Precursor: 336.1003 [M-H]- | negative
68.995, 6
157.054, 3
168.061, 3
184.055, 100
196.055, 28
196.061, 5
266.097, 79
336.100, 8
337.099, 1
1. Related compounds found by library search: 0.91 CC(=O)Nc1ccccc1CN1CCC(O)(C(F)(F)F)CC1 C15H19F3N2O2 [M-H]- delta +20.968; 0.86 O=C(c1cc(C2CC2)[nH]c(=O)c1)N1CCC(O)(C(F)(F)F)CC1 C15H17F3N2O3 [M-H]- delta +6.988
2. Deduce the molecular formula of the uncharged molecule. C13H18F3N3O2S
3. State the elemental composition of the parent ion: C13H17F3N3O2S-
4. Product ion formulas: 266.097 C12H16N3O2S-; 196.055 C8H10N3OS-; 184.055 C7H10N3OS-; 68.995 CF3-
5. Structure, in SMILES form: CCC(NC(=O)N1CCC(O)(C(F)(F)F)CC1)c1nccs1
6. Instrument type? Bruker timsTOF Pro 2
7. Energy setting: stepped 20/40/60 eV
8. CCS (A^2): 170.4
